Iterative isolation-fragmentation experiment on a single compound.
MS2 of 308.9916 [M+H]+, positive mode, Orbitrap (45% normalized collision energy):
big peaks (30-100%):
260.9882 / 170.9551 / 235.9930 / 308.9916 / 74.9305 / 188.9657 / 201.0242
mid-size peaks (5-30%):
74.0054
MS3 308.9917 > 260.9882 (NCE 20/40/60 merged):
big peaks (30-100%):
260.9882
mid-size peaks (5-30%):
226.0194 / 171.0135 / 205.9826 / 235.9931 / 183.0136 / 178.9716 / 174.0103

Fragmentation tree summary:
C13H10ClN2OS2+ -(CH4S)-> C12H6ClN2OS+
1. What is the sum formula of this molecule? C13H9ClN2OS2
2. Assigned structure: CSc1nc2scc(-c3ccc(Cl)cc3)c2c(=O)[nH]1
3. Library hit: 5-(4-chlorophenyl)-2-(methylsulfanyl)thieno[2,3-d]pyrimidin-4(3H)-one
